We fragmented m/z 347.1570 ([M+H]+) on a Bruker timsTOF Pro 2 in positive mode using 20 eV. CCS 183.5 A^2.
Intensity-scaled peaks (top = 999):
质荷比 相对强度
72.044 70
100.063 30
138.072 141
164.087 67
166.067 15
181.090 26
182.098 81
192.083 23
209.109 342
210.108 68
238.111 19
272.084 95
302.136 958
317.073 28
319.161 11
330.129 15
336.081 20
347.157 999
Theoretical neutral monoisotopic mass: 346.1493. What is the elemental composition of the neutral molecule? C19H20F2N2O2. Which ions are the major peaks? 302.136 C18H18F2NO+; 182.098 C10H13FNO+; 138.072 C8H9FN+. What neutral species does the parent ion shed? CH3NO (formamide (or NH3 + CO)) to 302.136. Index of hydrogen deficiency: 10. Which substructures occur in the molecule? amide, tertiary amine, benzene ring, morpholine, aryl fluoride. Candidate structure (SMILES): NC(=O)C(Cc1ccc(F)cc1)N1CCOC(c2cccc(F)c2)C1.
